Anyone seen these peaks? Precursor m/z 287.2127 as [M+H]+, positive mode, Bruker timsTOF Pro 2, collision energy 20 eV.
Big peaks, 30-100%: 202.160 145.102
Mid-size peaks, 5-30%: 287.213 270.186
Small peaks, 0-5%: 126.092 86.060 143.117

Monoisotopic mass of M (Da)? 286.2045. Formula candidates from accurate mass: C16H31O2P (-2.6 ppm), C18H26N2O (+3.2 ppm), C17H31ClO (-3.2 ppm), C13H26F4N2 (+7.7 ppm), C11H23FN8 (+8.6 ppm); 8 CHNOPSFCl formulas within 10 ppm. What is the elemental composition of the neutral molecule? C18H26N2O. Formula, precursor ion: C18H27N2O+. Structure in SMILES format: Cc1ccccc1C1CC(N(C(=O)C(C)CN)C2CC2)C1.
